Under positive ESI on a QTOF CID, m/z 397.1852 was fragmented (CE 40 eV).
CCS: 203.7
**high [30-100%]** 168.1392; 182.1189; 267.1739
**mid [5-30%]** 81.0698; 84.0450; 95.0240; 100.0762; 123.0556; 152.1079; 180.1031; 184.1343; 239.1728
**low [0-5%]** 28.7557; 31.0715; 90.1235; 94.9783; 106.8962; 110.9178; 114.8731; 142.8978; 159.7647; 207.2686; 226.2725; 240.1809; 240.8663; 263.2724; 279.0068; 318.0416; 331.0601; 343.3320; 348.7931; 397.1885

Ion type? [M+Na]+. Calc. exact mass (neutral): 374.1954. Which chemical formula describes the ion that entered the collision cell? C19H26N4NaO4+. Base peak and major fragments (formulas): 182.1189 C10H16NO2+; 180.1031 C10H14NO2+; 168.1392 C10H18NO+; 152.1079 C9H14NO+; 123.0556 C6H7N2O+; 100.0762 C5H10NO+; 95.0240 C4H3N2O+; 84.0450 C4H6NO+. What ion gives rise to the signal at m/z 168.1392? C10H18NO+. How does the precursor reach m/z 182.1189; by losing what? C9H10N3NaO2. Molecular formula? C19H26N4O4. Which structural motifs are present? amide, tertiary amine, piperidine, morpholine, furan. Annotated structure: O=C(CCc1nc(-c2ccco2)no1)N1CCC(CN2CCOCC2)CC1. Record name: 3-[3-(furan-2-yl)-1,2,4-oxadiazol-5-yl]-1-{4-[(morpholin-4-yl)methyl]piperidin-1-yl}propan-1-one.
